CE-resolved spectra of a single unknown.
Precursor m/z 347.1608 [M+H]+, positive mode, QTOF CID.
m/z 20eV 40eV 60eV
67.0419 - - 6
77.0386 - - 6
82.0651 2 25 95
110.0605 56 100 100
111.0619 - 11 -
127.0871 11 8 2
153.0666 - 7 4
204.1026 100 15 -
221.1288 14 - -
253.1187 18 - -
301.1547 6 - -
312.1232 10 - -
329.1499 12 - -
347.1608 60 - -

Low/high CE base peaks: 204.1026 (C12H14NO2+) / 110.0605 (C6H8NO+).
fragments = 329.1499 C18H21N2O4+; 312.1232 C18H18NO4+; 253.1187 C12H17N2O4+; 221.1288 C12H17N2O2+; 204.1026 C12H14NO2+; 127.0871 C6H11N2O+; 110.0605 C6H8NO+; 82.0651 C5H8N+
formula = C18H22N2O5
smiles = c1cccc(OCCN2CC(NC(=O)C3CCC3C(=O)O)CC2=O)c1
